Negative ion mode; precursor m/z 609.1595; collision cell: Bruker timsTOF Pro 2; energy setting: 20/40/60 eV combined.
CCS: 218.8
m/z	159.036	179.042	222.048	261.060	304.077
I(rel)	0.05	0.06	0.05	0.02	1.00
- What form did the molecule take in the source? [2M-H]-
- What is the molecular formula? C12H9F2N7O
- Which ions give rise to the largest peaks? 222.048 C10H6F2N3O-, 179.042 C9H5F2N2-, 159.036 C9H4FN2-
- Give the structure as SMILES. O=C(NCc1nnn[nH]1)c1ccn(-c2ccc(F)cc2F)n1
